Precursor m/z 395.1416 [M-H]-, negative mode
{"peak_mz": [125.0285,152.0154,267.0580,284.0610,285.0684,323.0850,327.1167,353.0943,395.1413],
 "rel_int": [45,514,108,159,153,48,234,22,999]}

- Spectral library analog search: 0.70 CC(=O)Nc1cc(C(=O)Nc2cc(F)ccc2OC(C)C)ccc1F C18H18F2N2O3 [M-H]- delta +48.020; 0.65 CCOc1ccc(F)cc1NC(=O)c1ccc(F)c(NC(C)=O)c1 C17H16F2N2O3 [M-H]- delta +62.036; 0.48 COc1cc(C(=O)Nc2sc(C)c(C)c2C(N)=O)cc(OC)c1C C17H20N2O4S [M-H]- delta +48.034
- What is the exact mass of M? 396.1485
- Which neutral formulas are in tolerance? C22H21FN2O4 (+0.9 ppm), C16H25N6O2PS (-2.2 ppm), C21H24F3O2P (+5.7 ppm), C12H25ClN8O3S (+7.6 ppm); 138 CHNOPSFCl formulas within 10 ppm
- Neutral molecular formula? C22H21FN2O4
- Suggested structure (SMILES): O=C(Nc1ccc(F)cc1OCCC)c1ccc(C)c(NC(=O)c2ccco2)c1
- Which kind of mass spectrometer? Bruker timsTOF Pro 2
- Which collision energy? 20/40/60 eV combined
- CCS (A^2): 194.5
